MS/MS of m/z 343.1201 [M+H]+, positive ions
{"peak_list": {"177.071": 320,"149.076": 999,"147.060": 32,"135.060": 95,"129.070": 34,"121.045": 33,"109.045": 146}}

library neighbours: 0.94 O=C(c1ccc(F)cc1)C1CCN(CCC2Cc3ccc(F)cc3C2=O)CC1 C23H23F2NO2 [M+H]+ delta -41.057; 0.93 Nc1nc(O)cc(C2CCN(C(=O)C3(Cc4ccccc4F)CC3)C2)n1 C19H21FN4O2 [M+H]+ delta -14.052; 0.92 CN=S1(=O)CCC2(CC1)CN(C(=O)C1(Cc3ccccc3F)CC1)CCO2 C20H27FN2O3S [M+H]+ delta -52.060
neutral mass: 342.1128
candidate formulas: C17H15FN4O3 (0.0 ppm), C18H19N2O3P (-1.5 ppm), C11H20ClF5N2O2 (-1.5 ppm), C9H22N6O4S2 (-4.6 ppm); 40 CHNOPSFCl formulas within 5 ppm
formula: C17H15FN4O3
fragments: 149.076 C10H10F+; 135.060 C9H8F+; 109.045 C7H6F+
rdbe: 12
groups: benzene ring; pyrimidine; aryl fluoride
smiles: Cn1cc(-c2noc(C3(Cc4ccc(F)cc4)CC3)n2)c(=O)[nH]c1=O
instrument: Orbitrap ID-X
collision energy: 30% (normalized)
